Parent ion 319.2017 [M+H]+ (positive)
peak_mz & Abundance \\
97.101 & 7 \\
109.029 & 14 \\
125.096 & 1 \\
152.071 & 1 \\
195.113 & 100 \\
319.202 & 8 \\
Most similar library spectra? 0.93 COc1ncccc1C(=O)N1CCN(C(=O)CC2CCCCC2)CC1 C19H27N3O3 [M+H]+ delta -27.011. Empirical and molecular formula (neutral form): C18H26N2O3. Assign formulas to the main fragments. 195.113 C10H15N2O2+; 109.029 C6H5O2+; 97.101 C7H13+. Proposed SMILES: C1CCCCC1CC(=O)N1CCN(C(=O)c2coc(C)c2)CC1. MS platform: Bruker timsTOF Pro 2. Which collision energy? 20 eV. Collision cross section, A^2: 257.8.
